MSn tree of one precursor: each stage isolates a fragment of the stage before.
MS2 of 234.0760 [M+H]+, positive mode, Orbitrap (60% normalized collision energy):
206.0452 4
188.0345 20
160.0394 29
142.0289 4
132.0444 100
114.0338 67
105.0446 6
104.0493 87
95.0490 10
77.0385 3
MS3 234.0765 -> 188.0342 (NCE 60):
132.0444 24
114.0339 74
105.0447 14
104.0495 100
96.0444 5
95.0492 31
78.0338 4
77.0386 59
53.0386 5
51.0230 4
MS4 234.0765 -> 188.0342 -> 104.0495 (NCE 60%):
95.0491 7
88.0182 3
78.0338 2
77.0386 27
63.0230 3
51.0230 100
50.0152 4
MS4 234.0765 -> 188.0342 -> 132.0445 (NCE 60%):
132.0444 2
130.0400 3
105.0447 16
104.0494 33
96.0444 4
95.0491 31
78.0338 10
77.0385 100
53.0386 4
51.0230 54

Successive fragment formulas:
C12H12NO4+ -(C2H6O)-> C10H6NO3+ -(C3O3)-> C7H6N+
C12H12NO4+ -(C2H6O)-> C10H6NO3+ -(C2O2)-> C8H6NO+
FORMULA	C12H11NO4
SMILES	CCOC(=O)C1C(=O)C(=O)Nc2ccccc21
